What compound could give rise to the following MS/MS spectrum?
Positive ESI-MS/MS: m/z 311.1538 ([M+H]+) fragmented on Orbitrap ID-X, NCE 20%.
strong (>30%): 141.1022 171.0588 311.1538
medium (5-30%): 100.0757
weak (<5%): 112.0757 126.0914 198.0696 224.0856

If [M+H]+ is correct, the neutral compound is 311.1538 - 1.0073 = 310.1465 Da.
Only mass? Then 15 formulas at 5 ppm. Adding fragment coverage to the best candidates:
C14H22N4O2S +0.6 ppm, 100%
C13H24ClFN2O3 +1.9 ppm, 100%
C12H24FN2O4P +2.4 ppm, 100%
Tied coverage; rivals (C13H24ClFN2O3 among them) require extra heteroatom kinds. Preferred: C14H22N4O2S, +0.6 ppm, RDBE 6.
Candidate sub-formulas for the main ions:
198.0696 C8H12N3OS+, loss of C6H11NO
171.0588 C7H11N2OS+, loss of C7H12N2O
141.1022 C7H13N2O+, loss of C7H10N2OS
126.0914 C7H12NO+, loss of C7H11N3OS
112.0757 C6H10NO+, loss of C8H13N3OS
100.0757 C5H10NO+, loss of C9H13N3OS; methylene-morpholinium
Structural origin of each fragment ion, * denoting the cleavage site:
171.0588 *c1nc(C2CCOCC2)ns1
141.1022 *N1CC(N2CCOCC2)C1
126.0914 *CC(C*)N1CCOCC1
100.0757 *C(*)N1CCOCC1
Output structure C1CC(c2nsc(N3CC(N4CCOCC4)C3)n2)CCO1, formula C14H22N4O2S.
